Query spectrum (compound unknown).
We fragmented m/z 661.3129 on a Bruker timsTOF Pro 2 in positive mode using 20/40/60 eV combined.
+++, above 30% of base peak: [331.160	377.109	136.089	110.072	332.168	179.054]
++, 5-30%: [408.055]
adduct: [2M+H]+
formula: C17H22N4OS
smiles: CC1CCc2c(C(=O)NC(C)c3nnc4n3CCC4)csc2C1
